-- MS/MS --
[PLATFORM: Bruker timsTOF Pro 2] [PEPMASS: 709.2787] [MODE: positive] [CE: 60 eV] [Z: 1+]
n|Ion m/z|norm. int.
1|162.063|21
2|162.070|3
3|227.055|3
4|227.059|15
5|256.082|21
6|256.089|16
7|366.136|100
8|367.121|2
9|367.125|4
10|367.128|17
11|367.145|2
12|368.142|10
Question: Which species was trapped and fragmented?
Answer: [2M+Na]+
Question: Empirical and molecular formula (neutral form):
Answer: C17H18FN5O2
Question: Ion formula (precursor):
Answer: C34H36F2N10NaO4+
Question: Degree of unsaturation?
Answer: 11
Question: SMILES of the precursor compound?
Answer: CC1(c2nnc(-c3ccccc3F)o2)CN(C(=O)NCCCC#N)C1
